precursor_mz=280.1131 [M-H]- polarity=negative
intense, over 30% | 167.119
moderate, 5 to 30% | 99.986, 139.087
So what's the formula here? C13H19N3O2S. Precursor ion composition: C13H18N3O2S-. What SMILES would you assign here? O=C(NCc1csc(=O)[nH]1)C1CCN(C2CC2)CC1. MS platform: Bruker timsTOF Pro 2. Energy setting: 40 eV. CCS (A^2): 176.7.
